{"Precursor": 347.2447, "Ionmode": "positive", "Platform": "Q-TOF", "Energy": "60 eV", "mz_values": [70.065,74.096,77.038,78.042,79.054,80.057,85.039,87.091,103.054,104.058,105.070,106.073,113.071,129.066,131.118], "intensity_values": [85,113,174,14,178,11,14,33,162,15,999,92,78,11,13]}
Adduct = [M+H]+
Neutral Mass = 346.2369
Formula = C19H30N4O2
Fragments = 105.070 C8H9+, 79.054 C6H7+, 77.038 C6H5+
Groups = amide, tertiary amine, urea, benzene ring, pyrrolidine
Smiles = CCN(CC)C(=O)CNC(=O)NC1CCN(C(C)c2ccccc2)C1
Name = N,N-diethyl-2-({[1-(1-phenylethyl)pyrrolidin-3-yl]carbamoyl}amino)acetamide
